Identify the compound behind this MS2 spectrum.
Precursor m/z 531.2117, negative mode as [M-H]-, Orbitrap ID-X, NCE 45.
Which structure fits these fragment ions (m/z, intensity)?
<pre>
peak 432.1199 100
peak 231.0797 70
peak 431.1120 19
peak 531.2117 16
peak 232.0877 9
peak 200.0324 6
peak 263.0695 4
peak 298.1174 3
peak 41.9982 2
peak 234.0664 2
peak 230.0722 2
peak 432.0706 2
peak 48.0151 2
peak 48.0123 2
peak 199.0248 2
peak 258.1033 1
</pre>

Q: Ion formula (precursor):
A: C29H26F3N6O-
Q: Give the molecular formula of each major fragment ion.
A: 431.1120 C24H14F3N4O-; 298.1174 C14H15F3N3O-; 263.0695 C15H10F3O-; 232.0877 C15H10N3-; 200.0324 C9H5F3NO-
Q: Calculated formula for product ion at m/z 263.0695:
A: C15H10F3O-
Q: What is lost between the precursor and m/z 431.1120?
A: C5H12N2
Q: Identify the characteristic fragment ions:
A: 41.9982 = cyanate
Q: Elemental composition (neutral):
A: C29H27F3N6O
Q: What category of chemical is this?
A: Benzene and substituted derivatives / Anilides
Q: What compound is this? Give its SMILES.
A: Cc1ccc(C(=O)Nc2ccc(CN3CCN(C)CC3)c(C(F)(F)F)c2)cc1C#Cc1cnc2cccnn12
Q: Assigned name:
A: Ponatinib
